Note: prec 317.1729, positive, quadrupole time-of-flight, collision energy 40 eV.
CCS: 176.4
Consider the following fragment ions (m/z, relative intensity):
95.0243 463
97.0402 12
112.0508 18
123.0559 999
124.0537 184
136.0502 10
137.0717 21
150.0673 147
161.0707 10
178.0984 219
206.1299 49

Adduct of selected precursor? [M+H]+. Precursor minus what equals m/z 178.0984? C6H9N3O. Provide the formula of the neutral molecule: C15H20N6O2. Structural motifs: amide; aniline nitrogen; piperidine; pyrazole. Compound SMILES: CCn1cc(C(=O)NC2CCCN(c3ncc[nH]c3=O)C2)cn1. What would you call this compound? 1-ethyl-N-[1-(3-oxo-3,4-dihydropyrazin-2-yl)piperidin-3-yl]-1H-pyrazole-4-carboxamide.
